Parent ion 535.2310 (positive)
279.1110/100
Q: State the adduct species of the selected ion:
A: [2M+Na]+
Q: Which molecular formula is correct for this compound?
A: C15H16N2O2
Q: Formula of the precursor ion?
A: C30H32N4NaO4+
Q: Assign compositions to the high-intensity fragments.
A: 279.1110 C15H16N2NaO2+
Q: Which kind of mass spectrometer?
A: Bruker timsTOF Pro 2
Q: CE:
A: 40 eV
Q: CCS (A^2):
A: 227.7
